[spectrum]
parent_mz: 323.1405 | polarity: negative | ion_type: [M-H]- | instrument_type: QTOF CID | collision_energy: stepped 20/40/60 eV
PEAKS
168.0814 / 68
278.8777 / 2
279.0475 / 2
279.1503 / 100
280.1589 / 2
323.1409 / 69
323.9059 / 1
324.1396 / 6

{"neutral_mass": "324.1474", "candidate_formulas": "C19H20N2O3 (+1.2 ppm), C13H26Cl2N4O (-1.8 ppm), C13H21N6O2P (+4.4 ppm), C13H25ClN2O5 (+7.9 ppm); 43 CHNOPSFCl formulas within 10 ppm", "formula": "C19H20N2O3", "fragments": "279.1503 C18H19N2O-; 168.0814 C12H10N-", "smiles": "Cc1nc(-c2ccccc2)ccc1C(=O)N1CCCC(C(=O)O)C1", "name": "1-(2-methyl-6-phenylpyridine-3-carbonyl)piperidine-3-carboxylic acid"}
